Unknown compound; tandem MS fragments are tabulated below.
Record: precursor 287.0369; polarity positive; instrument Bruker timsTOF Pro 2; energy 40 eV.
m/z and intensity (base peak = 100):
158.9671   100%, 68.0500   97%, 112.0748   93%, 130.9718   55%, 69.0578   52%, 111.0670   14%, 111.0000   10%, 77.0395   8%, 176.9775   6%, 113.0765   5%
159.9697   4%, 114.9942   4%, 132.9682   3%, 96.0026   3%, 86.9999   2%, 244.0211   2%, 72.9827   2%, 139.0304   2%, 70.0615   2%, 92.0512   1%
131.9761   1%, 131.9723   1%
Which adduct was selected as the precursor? [M+H]+. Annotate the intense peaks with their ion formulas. 158.9671 C6H4ClOS+, 130.9718 C5H4ClS+, 111.0670 C4H7N4+, 111.0000 C6H4Cl+, 77.0395 C6H5+. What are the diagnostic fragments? 77.0395 = phenyl. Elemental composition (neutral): C10H11ClN4O2S. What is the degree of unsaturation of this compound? 7. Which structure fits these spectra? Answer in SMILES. CC(c1nnnn1C)S(=O)(=O)c1cccc(Cl)c1.
